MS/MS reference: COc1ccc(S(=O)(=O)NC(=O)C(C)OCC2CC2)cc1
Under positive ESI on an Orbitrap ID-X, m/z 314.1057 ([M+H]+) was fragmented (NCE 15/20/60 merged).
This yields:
# Ion m/z,RA [%],Ion
53.0387,4,C4H5+
55.0542,22,C4H7+
72.0442,3,C3H6NO+
77.0388,5,C6H5+
79.0544,4,C6H7+
81.0697,2,C6H9+
92.0260,15,C6H4O+
95.0494,34,C6H7O+
98.0962,2,C6H12N+
123.0442,8,C7H7O2+
125.0600,11,C7H9O2+
171.0110,100,C7H7O3S+
188.0376,4,C7H10NO3S+
189.0217,2,C7H9O4S+
260.0588,7,C10H14NO5S+
